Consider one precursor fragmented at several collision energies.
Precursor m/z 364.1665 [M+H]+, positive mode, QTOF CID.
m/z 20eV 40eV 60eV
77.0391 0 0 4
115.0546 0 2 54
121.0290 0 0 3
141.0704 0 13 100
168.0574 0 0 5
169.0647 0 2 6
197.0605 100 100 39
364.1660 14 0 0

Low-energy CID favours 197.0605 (C13H9O2+), whereas high-energy CID favours 141.0704 (C11H9+).
Fragment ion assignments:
197.0605 C13H9O2+; 141.0704 C11H9+
What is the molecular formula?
C21H21N3O3
Propose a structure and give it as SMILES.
Cc1noc(C2CCCN(C(=O)c3ccc(Oc4ccccc4)cc3)C2)n1
Identified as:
3-(3-methyl-1,2,4-oxadiazol-5-yl)-1-(4-phenoxybenzoyl)piperidine
